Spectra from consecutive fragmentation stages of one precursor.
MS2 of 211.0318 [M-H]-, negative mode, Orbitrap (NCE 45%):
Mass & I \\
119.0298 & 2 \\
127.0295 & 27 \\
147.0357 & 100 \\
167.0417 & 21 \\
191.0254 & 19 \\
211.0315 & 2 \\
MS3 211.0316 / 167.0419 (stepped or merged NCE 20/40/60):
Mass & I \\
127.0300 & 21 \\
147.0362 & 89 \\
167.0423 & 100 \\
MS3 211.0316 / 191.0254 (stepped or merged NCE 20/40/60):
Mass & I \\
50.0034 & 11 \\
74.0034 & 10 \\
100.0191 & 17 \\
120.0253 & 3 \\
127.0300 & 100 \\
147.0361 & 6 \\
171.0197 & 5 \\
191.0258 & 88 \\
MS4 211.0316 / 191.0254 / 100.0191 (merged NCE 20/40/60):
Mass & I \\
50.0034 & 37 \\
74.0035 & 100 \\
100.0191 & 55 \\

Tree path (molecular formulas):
C9H5F2N2O2-, minus CO2 gives C8H5F2N2-
C9H5F2N2O2-, minus FH gives C9H4FN2O2-, minus C2H2FNO2 gives C7H2N-
Write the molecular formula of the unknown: C9H6F2N2O2
What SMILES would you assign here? c12ccc(C(=O)O)cc1[nH]c(C(F)F)n2
